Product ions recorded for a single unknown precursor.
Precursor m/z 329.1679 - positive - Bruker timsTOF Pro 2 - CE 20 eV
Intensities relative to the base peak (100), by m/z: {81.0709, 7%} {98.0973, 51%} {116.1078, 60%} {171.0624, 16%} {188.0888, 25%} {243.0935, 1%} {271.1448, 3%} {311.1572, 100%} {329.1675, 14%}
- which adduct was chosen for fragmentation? [M+H]+
- Mass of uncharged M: 328.1598
- Precursor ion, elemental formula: C16H23F2N2O3+
- Interpreted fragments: 311.1572 C16H21F2N2O2+, 188.0888 C9H12F2NO+, 171.0624 C9H9F2O+, 116.1078 C6H14NO+, 98.0973 C6H12N+
- Which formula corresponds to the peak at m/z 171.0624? C9H9F2O+
- Which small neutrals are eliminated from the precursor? H2O (water) to 311.1572
- Molecular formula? C16H22F2N2O3
- What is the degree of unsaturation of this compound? 6
- Contained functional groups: alcohol; urea; benzene ring
- Translate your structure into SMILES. O=C(NCCc1ccc(OC(F)F)cc1)NCC1CCCC1O
- Known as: 1-{2-[4-(difluoromethoxy)phenyl]ethyl}-3-{[(1S,2R)-2-hydroxycyclopentyl]methyl}urea
